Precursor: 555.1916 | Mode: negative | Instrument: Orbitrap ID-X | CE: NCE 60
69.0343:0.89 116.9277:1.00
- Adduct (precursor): [M+Cl]-
- What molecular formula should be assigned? C28H37ClO7
- Molecule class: Pregnane steroids
- Predicted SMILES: CCC(=O)OCC(=O)C1(OC(=O)CC)C(C)CC2C3CCC4=CC(=O)C=CC4(C)C3(Cl)C(O)CC21C
- Library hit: Beclomethasone dipropionate
